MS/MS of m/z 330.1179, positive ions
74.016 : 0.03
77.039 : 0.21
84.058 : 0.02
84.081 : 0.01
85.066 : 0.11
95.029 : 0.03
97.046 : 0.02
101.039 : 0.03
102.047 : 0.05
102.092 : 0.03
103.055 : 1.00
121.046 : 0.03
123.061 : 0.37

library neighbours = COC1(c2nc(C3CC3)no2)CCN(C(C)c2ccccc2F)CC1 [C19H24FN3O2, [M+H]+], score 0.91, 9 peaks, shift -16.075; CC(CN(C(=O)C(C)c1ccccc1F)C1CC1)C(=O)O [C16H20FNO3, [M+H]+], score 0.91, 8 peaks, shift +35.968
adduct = [M+H]+
candidate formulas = C15H20FNO4S (+2.8 ppm), C15H15N5O4 (-5.4 ppm), C16H13F2N5O (+5.5 ppm), C10H15N7O6 (+6.8 ppm), C16H21F2NS2 (+6.9 ppm); 54 CHNOPSFCl formulas within 10 ppm
formula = C15H20FNO4S
diagnostic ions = 77.039 = phenyl
smiles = N(CC1CCCO1)C(=O)CS(=O)(=O)C(C)c1cccc(F)c1
instrument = Bruker timsTOF Pro 2
collision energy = 60 eV
ccs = 170.9
